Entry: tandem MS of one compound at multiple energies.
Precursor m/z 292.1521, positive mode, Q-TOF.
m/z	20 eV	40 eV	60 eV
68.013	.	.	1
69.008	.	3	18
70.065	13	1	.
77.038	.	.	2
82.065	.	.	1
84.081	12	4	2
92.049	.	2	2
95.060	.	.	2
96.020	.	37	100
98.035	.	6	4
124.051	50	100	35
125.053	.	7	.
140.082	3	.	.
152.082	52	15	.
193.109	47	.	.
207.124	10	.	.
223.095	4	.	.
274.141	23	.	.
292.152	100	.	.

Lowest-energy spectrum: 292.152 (C12H18N7O2+) on top. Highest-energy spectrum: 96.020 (C3H2N3O+) on top.
- Note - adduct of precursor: [M+H]+
- Annotated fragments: 274.141 C12H16N7O+, 193.109 C9H13N4O+, 152.082 C7H10N3O+, 124.051 C5H6N3O+, 96.020 C3H2N3O+, 84.081 C5H10N+, 70.065 C4H8N+, 69.008 C2HN2O+
- Candidate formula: C12H17N7O2
- Structure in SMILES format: CCn1ncc(C(=O)N2CCCCC2c2nc(=O)[nH][nH]2)n1
